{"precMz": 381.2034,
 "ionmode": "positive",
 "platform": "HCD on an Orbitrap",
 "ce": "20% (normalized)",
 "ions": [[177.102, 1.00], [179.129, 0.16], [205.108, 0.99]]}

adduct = [M+H]+
neutral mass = 380.1961
formula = C20H24N6O2
smiles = O=C(Nc1ccccc1N1CCCC1=O)NC1CCCN(c2ncccn2)C1
